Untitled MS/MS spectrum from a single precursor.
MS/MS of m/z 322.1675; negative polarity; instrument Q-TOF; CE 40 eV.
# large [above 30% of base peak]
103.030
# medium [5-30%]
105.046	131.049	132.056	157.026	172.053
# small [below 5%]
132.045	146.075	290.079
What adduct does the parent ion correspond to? [M-H]-. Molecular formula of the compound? C18H21N5O. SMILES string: CN(C)c1cccc(CNC(=O)CN(C)c2ccc(C#N)cn2)c1.
